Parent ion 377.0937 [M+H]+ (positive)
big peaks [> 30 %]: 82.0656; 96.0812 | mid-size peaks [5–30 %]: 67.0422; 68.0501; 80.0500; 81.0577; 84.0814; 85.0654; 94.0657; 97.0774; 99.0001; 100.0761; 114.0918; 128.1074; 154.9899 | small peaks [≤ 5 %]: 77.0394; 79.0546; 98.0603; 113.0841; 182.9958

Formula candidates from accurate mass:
C12H24O9S2 (+0.7 ppm), C15H21ClN2O5S (+1.2 ppm), C11H14ClF5N6O (+7.0 ppm), C10H17N8O4PS (+8.8 ppm); 163 CHNOPSFCl formulas within 10 ppm
Elemental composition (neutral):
C15H21ClN2O5S
From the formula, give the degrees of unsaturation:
6
What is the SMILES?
COC1CC(CN(C)S(=O)(=O)c2ccc(C(=O)O)c(Cl)c2)N(C)C1
Instrument:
Bruker timsTOF Pro 2
Collision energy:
60 eV
Collision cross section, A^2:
183.8
